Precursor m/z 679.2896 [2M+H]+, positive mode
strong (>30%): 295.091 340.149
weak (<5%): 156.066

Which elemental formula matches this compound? C13H20F3N3O4. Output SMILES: CN(C)CCN(CC(=O)O)C(=O)C1CC(=O)N(CC(F)(F)F)C1. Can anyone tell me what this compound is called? 2-{N-[2-(dimethylamino)ethyl]-1-[5-oxo-1-(2,2,2-trifluoroethyl)pyrrolidin-3-yl]formamido}acetic acid. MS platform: Bruker timsTOF Pro 2. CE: 20/40/60 eV combined. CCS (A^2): 234.6.
